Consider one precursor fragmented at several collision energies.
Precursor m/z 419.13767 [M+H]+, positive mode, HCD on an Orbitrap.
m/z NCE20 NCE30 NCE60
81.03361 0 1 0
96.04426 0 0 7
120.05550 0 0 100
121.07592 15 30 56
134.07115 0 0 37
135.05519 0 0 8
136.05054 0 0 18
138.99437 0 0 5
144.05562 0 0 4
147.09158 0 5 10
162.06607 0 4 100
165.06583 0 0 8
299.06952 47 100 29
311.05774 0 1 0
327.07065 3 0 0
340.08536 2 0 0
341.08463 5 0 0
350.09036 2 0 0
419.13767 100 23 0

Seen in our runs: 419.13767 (C22H20ClN6O+) tops the low-energy scan, 120.05550 (C6H6N3+) tops the high-energy scan.
Fragments: 299.06952 C15H12ClN4O+; 147.09158 C9H11N2+; 134.07115 C7H8N3+; 121.07592 C7H9N2+; 120.05550 C6H6N3+
Formula: C22H19ClN6O
Smiles: Clc1ccc(-c2nnc(-c3cccnc3N3CCN(c4ccccn4)CC3)o2)cc1
Name: 1-{3-[5-(4-CHLOROPHENYL)-1,3,4-OXADIAZOL-2-YL]PYRIDIN-2-YL}-4-(PYRIDIN-2-YL)PIPERAZINE
